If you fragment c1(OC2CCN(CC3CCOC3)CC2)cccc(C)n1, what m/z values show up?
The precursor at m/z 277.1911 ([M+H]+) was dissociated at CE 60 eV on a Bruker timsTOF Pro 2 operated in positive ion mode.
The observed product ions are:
S, above 30% of base peak | 83.0495 92.0498 96.0811 110.0602
M, 5-30% | 65.0392 70.0651 80.0482 82.0651 94.0651 98.0965 114.0905
W, below 5% | 67.0540 79.0530 81.0574
CCS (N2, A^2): 168.8
